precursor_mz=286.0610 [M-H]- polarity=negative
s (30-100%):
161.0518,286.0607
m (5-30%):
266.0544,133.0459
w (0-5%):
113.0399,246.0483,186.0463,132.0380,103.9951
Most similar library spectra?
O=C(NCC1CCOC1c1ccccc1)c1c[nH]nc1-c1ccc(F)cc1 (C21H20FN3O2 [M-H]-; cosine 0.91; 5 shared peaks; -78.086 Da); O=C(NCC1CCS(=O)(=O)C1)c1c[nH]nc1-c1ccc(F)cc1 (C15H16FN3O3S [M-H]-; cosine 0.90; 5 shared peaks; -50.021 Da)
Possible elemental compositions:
C12H9F4N3O (+0.4 ppm), C6H15Cl2N7O2 (+6.4 ppm), C9H18FNO4S2 (+7.5 ppm); 41 CHNOPSFCl formulas within 10 ppm
What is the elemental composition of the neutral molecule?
C12H9F4N3O
Which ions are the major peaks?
266.0544 C12H7F3N3O-, 161.0518 C9H6FN2-
How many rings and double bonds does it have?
8
Enter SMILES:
O=C(NCC(F)(F)F)c1c[nH]nc1-c1ccc(F)cc1
Instrument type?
Bruker timsTOF Pro 2
Energy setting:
20/40/60 eV combined
Collision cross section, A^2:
157.3
